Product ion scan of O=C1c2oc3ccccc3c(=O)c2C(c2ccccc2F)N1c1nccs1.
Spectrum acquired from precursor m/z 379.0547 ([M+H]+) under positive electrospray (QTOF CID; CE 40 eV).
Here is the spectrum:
**Abundant** 255.0228 [C13H7N2O2S+], 283.0178 [C14H7N2O3S+], 331.0542
**Less abundant** 162.9967, 231.0395, 239.0461, 351.0598 [C19H12FN2O2S+]
CCS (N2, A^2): 179.5
